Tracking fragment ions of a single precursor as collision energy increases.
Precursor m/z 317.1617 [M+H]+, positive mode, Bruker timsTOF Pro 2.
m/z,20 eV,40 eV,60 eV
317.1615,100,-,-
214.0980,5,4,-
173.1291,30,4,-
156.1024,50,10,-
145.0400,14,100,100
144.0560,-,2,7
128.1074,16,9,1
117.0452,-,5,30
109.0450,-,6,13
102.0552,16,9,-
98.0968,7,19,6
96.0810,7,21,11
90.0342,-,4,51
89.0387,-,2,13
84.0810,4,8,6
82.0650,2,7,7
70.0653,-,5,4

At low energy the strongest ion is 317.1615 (C16H21N4O3+), but at high energy 145.0400 (C8H5N2O+) outgrows it.
Which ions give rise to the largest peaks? 173.1291 C8H17N2O2+, 156.1024 C8H14NO2+, 145.0400 C8H5N2O+, 128.1074 C7H14NO+, 117.0452 C7H5N2+, 102.0552 C4H8NO2+, 98.0968 C6H12N+, 96.0810 C6H10N+
Identify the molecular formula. C16H20N4O3
Candidate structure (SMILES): O=C(NC1CCN(C(=O)COC)CC1)c1n[nH]c2ccccc12
